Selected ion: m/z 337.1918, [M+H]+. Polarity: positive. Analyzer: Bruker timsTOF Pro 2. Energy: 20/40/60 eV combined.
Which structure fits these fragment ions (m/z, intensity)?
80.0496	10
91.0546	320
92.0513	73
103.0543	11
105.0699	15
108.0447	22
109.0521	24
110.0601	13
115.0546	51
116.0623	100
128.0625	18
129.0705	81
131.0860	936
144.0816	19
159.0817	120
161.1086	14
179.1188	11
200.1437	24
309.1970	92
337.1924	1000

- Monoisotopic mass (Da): 336.1838
- Assign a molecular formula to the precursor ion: C21H25N2O2+
- Can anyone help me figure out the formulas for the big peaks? 159.0817 C11H11O+; 131.0860 C10H11+; 91.0546 C7H7+
- Note: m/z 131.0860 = C10H11+
- Lost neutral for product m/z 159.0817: C10H14N2O
- Molecular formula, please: C21H24N2O2
- Total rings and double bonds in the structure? 11
- Which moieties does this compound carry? amide, benzene ring, pyridine, pyrrolidine
- SMILES: Cc1ccccc1C1(C(=O)N2CCC(OCc3ccncc3)C2)CC1
